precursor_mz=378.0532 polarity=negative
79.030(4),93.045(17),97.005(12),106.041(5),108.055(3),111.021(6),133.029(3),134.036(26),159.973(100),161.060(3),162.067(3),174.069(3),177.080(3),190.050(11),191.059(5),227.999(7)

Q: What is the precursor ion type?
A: [M-H]-
Q: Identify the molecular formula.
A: C16H15Cl2N5O2
Q: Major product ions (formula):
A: 227.999 C10H8Cl2NO-, 159.973 C6H4Cl2N-, 134.036 C6H4N3O-, 97.005 C3HN2O2-, 93.045 C5H5N2-
Q: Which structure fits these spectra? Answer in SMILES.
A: O=C(NCc1ccncn1)NC1CCN(c2ccc(Cl)cc2Cl)C1=O
Q: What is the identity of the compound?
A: 3-[1-(2,4-dichlorophenyl)-2-oxopyrrolidin-3-yl]-1-[(pyrimidin-4-yl)methyl]urea
Q: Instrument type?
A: Bruker timsTOF Pro 2
Q: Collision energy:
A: 40 eV
Q: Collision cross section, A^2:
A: 186.0
